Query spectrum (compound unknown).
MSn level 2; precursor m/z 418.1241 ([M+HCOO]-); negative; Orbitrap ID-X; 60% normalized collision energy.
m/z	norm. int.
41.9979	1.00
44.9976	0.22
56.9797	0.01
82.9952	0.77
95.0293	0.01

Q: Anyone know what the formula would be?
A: C19H20FN3O2S
Q: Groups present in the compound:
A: amide, urea, benzene ring, piperidine, pyrrolidine, thiophene, aryl fluoride
Q: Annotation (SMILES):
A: O=C(NC1CC2CC1N(C(=O)NCc1cccc(F)c1)C2)c1cccs1
Q: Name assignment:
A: N-[(3-FLUOROPHENYL)METHYL]-6-(THIOPHENE-2-AMIDO)-2-AZABICYCLO[2.2.1]HEPTANE-2-CARBOXAMIDE
